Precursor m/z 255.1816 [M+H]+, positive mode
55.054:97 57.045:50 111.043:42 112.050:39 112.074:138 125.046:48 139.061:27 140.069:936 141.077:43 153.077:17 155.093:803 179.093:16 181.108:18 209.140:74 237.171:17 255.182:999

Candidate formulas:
C12H22N4O2 (+0.2 ppm), C7H23ClN8 (+3.6 ppm), C9H23FN4O3 (-4.3 ppm)
Provide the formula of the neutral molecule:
C12H22N4O2
If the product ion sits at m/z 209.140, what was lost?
C2H6O
Which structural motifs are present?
alcohol, methoxy, pyrimidine
Translate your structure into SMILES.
CCCCC(CO)Nc1nc(NC)ncc1OC
Title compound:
Interferon receptor agonist
MS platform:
Orbitrap ID-X
Collision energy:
stepped or merged NCE 20/45/60
